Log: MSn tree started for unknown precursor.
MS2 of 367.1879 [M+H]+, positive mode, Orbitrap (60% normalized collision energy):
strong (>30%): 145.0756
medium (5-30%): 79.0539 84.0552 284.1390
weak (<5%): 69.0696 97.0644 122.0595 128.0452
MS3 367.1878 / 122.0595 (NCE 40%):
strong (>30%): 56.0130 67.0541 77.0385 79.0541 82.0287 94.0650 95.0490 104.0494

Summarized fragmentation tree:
C19H23N6O2+, minus C12H15N5O gives C7H8NO+
{"formula": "C19H22N6O2", "smiles": "Cn1ncnc1C(=O)NC1CC(Cn2ccnc2-c2ccccc2)CC1O"}
